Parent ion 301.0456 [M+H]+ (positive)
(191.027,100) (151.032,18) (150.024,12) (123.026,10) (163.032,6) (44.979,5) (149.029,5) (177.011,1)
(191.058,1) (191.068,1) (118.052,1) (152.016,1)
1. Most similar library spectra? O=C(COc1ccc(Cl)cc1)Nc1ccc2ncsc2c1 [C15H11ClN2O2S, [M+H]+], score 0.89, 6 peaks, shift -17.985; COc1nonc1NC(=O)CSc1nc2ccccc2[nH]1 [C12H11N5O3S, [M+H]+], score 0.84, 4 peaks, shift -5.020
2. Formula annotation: C15H12N2OS2
3. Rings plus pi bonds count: 11
4. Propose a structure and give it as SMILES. O=C(CSc1ccccc1)Nc1ccc2scnc2c1
5. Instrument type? Orbitrap ID-X
6. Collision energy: NCE 60%
